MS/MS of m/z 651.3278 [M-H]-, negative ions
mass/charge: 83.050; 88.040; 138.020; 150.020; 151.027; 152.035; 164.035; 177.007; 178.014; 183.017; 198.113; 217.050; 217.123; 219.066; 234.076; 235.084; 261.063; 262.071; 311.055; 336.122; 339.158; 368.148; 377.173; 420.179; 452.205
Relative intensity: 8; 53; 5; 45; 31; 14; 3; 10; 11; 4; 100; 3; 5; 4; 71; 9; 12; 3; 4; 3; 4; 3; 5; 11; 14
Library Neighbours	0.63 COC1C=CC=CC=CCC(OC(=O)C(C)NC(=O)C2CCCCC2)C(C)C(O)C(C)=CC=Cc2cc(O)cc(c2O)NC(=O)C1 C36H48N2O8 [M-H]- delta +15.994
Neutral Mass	652.3360
Formula	C36H48N2O9
Precursor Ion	C36H47N2O9-
Smiles	COC1C=CC=CC=CCC(OC(=O)C(C)NC(=O)C2CCCCC2)C(C)C(O)C(C)=CCCC2=C(O)C(=O)C=C(NC(=O)C1)C2=O
Name	Hydroxymycotrienin A
Instrument	Orbitrap ID-X
Collision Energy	NCE 45%
